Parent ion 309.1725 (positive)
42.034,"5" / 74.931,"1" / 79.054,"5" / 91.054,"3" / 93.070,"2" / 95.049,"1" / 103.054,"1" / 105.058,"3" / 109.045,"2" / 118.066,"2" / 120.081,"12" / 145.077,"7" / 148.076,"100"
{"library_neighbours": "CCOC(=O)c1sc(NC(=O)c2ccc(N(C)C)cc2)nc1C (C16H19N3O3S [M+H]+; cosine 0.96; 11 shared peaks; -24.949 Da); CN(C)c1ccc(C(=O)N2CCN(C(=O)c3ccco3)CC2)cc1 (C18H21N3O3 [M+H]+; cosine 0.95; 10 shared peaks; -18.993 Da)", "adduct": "[M+H]+", "candidate_formulas": "C8H21FN10S (-1.0 ppm), C15H21FN4O2 (+1.2 ppm), C14H28O5S (-1.7 ppm), C18H20N4O (+4.9 ppm); 11 CHNOPSFCl formulas within 5 ppm", "formula": "C18H20N4O", "groups": "amide, aniline nitrogen, benzene ring, pyrazole", "smiles": "CN(C)c1ccc(C(=O)NCc2nn(C)c3ccccc23)cc1", "name": "4-(DIMETHYLAMINO)-N-[(1-METHYL-1H-INDAZOL-3-YL)METHYL]BENZAMIDE", "instrument": "Orbitrap ID-X", "collision_energy": "NCE 60"}
